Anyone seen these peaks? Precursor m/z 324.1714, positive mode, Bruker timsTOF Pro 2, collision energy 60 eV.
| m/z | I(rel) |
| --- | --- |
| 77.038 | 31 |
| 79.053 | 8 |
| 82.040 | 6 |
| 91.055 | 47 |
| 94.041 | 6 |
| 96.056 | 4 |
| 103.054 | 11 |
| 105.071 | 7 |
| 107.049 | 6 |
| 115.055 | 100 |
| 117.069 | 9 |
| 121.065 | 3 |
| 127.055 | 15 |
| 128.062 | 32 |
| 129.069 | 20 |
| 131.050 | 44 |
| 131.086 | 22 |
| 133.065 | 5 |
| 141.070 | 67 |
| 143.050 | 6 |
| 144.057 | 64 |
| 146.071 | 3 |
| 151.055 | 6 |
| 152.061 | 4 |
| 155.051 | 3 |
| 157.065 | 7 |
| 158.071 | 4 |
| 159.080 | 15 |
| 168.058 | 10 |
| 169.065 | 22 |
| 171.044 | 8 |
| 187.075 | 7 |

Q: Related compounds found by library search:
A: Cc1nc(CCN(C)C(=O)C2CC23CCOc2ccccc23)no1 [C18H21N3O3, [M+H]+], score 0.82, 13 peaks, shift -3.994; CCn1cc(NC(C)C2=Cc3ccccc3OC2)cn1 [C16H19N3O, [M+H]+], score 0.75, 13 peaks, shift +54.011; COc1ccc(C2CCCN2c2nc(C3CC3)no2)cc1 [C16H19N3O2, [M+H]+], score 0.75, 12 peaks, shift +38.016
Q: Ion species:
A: [M+H]+
Q: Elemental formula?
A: C19H21N3O2
Q: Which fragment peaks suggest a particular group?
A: 77.038 = phenyl
Q: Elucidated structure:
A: C(=O)(Nc1cnn(CC2CC2)c1)C1CC12CCOc1ccccc12
Q: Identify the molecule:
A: N-[1-(cyclopropylmethyl)-1H-pyrazol-4-yl]-2,3-dihydrospiro[1-benzopyran-4,1'-cyclopropane]-3'-carboxamide
